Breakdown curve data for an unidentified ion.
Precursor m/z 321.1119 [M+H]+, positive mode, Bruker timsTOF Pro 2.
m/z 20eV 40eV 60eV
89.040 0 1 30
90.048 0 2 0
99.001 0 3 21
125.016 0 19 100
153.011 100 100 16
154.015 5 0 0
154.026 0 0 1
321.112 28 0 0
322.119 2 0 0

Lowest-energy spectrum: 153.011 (C8H6ClO+) on top. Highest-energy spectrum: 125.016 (C7H6Cl+) on top.
{"fragments": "153.011 C8H6ClO+, 125.016 C7H6Cl+, 89.040 C7H5+", "formula": "C15H17ClN4O2", "smiles": "Cc1ccc(C(=O)N2CCC(n3cn[nH]c3=O)CC2)c(Cl)c1"}
